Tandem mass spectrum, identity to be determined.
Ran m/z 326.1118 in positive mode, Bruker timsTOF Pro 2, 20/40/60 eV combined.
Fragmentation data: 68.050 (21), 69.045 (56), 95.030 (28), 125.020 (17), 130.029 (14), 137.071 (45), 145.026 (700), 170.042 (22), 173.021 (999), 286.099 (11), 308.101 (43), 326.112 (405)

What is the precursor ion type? [M+H]+. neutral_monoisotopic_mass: 325.1038. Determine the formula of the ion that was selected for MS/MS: C15H15F3N3O2+. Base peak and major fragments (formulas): 173.021 C8H4F3O+; 145.026 C7H4F3+; 69.045 C3H5N2+. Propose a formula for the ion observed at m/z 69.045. C3H5N2+. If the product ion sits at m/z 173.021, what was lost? C7H11N3O. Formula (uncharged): C15H14F3N3O2. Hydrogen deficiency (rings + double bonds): 9. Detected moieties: amide, alcohol, benzene ring, pyrazole, trifluoromethyl. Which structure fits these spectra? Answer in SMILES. O=C(NC1CC(O)C1n1cccn1)c1ccccc1C(F)(F)F.
